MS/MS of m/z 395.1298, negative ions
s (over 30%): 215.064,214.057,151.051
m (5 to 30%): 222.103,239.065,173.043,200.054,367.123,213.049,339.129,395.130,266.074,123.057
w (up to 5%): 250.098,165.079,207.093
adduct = [M-H]-
neutral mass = 396.1368
candidate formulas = C17H14F2N10 (-0.1 ppm), C19H20N6O2S (+0.6 ppm), C10H19F2N10O3P (+5.9 ppm); 160 CHNOPSFCl formulas within 10 ppm
formula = C19H20N6O2S
fragments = 215.064 C12H11N2S-; 214.057 C12H10N2S-; 200.054 C12H10NS-
smiles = CN(C)C(=O)Cn1cc(C(=O)Nc2nc(-c3ccc4c(c3)CCC4)cs2)nn1
instrument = Bruker timsTOF Pro 2
collision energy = stepped 20/40/60 eV
ccs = 221.9
